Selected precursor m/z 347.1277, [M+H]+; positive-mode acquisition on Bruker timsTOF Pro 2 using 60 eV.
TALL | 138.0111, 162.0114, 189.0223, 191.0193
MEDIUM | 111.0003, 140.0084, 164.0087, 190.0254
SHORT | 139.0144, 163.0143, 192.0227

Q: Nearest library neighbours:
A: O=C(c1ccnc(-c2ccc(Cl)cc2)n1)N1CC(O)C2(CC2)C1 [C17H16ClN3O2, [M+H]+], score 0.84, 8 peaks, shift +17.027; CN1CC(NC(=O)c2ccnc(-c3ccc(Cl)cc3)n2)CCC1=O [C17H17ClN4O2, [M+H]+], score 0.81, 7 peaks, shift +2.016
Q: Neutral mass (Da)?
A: 346.1197
Q: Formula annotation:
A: C17H19ClN4O2
Q: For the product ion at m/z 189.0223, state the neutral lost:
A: C7H14N2O2
Q: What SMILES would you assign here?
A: CCNC(=O)CN(CC)C(=O)c1ccnc(-c2ccc(Cl)cc2)n1
